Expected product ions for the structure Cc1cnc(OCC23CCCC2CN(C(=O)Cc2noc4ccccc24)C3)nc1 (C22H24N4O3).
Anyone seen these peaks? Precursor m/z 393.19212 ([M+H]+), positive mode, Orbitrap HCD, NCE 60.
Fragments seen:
abundant (30-100%):
124.11189 [C8H14N+], 111.05509 [C5H7N2O+]
less abundant (5-30%):
107.08532 [C8H11+], 79.05401 [C6H7+], 160.03927 [C9H6NO2+], 150.05488
low abundance (0-5%):
95.08530 [C7H11+], 91.05403 [C7H7+]
